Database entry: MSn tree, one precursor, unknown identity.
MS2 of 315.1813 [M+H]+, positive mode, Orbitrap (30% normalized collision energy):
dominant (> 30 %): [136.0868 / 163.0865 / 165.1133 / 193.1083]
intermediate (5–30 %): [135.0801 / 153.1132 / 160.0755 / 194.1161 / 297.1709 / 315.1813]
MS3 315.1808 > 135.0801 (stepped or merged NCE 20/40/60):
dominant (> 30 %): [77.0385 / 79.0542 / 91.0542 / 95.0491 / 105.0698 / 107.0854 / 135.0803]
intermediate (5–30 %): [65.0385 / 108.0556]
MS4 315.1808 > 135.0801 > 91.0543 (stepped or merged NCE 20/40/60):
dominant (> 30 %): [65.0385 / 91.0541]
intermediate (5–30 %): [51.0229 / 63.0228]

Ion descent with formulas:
C17H23N4O2+ -(C8H12N4O)-> C9H11O+ -(C2H4O)-> C7H7+
1. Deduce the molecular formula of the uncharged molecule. C17H22N4O2
2. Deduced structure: CCn1cc(C=NNC(=O)COc2cccc(C)c2C)c(C)n1
3. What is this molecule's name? 2-(2,3-dimethylphenoxy)-N'-[(E)-(1-ethyl-3-methyl-1H-pyrazol-4-yl)methylidene]acetohydrazide
